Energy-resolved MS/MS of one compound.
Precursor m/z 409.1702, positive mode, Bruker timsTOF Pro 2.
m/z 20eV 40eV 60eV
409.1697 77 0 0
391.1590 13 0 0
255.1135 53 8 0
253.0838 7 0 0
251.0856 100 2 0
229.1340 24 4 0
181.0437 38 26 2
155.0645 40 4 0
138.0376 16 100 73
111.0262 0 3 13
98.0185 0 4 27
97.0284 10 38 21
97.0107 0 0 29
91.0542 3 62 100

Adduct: [M+H]+
Fragments: 391.1590 C22H23N4OS+, 255.1135 C15H15N2O2+, 229.1340 C14H17N2O+, 181.0437 C8H9N2OS+, 155.0645 C7H11N2S+, 138.0376 C7H8NS+, 97.0284 C5H5O2+, 91.0542 C7H7+
Formula: C22H24N4O2S
Smiles: n1(Cc2ccccc2)cc(C2OCCC2C(=O)NCc2nc(C3CC3)cs2)cn1
Name: (2S,3S)-2-(1-benzyl-1H-pyrazol-4-yl)-N-[(4-cyclopropyl-1,3-thiazol-2-yl)methyl]oxolane-3-carboxamide
